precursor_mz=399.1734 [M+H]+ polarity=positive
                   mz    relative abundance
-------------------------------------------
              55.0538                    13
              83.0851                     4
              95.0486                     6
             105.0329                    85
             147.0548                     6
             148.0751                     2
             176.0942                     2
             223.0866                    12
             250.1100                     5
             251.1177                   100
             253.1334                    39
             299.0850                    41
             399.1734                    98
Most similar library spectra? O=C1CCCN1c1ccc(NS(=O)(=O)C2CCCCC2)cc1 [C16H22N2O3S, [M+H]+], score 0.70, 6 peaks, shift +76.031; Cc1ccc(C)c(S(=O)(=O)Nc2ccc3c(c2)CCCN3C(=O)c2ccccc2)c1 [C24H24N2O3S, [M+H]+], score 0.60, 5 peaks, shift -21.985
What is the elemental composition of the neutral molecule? C22H26N2O3S
What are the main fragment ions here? 299.0850 C16H15N2O2S+; 253.1334 C16H17N2O+; 251.1177 C16H15N2O+; 250.1100 C16H14N2O+; 223.0866 C14H11N2O+; 105.0329 C7H5O+; 83.0851 C6H11+; 55.0538 C4H7+
Key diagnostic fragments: 105.0329 = benzoyl
What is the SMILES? O=C(c1ccccc1)N1CCCc2ccc(NS(=O)(=O)C3CCCCC3)cc21
MS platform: Orbitrap ID-X
Collision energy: NCE 20/30/60 merged
